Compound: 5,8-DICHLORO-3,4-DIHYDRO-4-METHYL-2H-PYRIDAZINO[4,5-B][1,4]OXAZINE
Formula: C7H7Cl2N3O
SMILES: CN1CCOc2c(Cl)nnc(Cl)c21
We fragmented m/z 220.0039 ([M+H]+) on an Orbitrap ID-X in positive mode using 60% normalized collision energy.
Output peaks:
42.0337 | 999
93.0445 | 216
79.0288 | 214
80.0128 | 212
184.0273 | 200
56.0493 | 197
178.9776 | 178
175.9778 | 174
120.0554 | 152
163.9538 | 123
87.9946 | 115
52.0180 | 106
107.0237 | 97
92.0492 | 94
61.9789 | 90
66.0335 | 89
148.9667 | 89
115.0056 | 83
115.9895 | 83
148.0505 | 75
